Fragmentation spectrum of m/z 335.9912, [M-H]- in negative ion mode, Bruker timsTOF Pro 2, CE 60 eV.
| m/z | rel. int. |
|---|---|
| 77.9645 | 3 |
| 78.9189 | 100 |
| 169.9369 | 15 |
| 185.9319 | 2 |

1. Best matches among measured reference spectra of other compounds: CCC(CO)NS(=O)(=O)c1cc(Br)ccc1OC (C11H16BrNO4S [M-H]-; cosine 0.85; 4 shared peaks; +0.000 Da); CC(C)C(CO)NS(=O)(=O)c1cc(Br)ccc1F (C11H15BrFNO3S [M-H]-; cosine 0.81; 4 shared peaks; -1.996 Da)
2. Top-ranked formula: C11H16BrNO4S
3. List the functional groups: alcohol; sulfonamide; benzene ring; aryl bromide
4. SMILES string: CCOc1cc(S(=O)(=O)NCCCO)ccc1Br
